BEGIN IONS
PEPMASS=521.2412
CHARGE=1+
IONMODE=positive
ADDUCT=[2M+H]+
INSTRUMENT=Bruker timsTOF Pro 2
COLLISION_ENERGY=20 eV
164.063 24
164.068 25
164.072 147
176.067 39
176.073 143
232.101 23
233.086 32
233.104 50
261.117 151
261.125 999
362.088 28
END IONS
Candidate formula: C14H16N2O3
What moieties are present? amide, carbamate, benzene ring
Structure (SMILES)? O=C(NCc1ccc(N2CCOC2=O)cc1)C1CC1
